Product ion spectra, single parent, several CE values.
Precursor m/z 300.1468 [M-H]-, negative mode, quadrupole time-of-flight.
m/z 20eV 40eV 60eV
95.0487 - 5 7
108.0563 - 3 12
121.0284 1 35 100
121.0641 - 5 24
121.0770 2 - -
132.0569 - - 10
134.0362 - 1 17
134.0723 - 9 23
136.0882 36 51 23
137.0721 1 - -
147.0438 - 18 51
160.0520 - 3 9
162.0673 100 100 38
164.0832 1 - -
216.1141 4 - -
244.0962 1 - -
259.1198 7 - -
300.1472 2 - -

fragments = 162.0673 C8H8N3O-, 136.0882 C7H10N3-, 134.0723 C7H8N3-, 134.0362 C6H4N3O-, 108.0563 C5H6N3-
formula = C15H19N5O2
smiles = Cc1noc(C2CC2)c1NC(=O)Nc1cc(C2CC2C)n[nH]1
